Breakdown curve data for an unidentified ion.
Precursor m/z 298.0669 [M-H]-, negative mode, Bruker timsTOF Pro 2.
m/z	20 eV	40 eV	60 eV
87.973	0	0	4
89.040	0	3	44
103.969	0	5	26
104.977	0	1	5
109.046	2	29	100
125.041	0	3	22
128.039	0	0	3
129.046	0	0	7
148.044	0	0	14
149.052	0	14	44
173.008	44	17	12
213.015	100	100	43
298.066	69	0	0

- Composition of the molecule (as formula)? C12H14FN3O3S
- Structure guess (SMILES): Cc1ccc(S(=O)(=O)Nc2nnc(C(C)C)o2)cc1F
